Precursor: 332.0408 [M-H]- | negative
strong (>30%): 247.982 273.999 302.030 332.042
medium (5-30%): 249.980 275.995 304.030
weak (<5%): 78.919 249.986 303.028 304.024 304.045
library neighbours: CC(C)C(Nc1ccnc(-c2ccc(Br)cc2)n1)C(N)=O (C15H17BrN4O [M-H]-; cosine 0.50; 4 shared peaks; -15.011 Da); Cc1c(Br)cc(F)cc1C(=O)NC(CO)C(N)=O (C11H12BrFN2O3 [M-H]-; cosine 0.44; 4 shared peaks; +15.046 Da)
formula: C15H16BrN3O
fragments: 302.030 C14H13BrN3-; 273.999 C12H9BrN3-; 247.982 C10H7BrN3-
diagnostic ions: 78.919 = bromide
smiles: c1cc(Br)ccc1-c1nccc(NC2CC(CO)C2)n1
instrument: Bruker timsTOF Pro 2
collision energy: 20 eV
ccs: 171.8
